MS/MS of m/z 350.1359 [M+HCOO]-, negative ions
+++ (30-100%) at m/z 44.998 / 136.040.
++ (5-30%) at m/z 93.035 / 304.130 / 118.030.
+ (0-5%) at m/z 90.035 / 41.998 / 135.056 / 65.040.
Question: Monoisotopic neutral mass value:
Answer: 305.1376
Question: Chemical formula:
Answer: C15H19N3O4
Question: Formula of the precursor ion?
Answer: C16H20N3O6-
Question: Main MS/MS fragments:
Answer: 304.130 C15H18N3O4-, 136.040 C7H6NO2-, 118.030 C7H4NO-, 93.035 C6H5O-
Question: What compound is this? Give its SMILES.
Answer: CC1CCNC(=O)C1NC(=O)COc1ccc(C(N)=O)cc1
Question: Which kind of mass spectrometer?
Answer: Orbitrap ID-X, MSn scans merged into one pseudo-MS2
Question: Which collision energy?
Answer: merged NCE 15/20/40/60
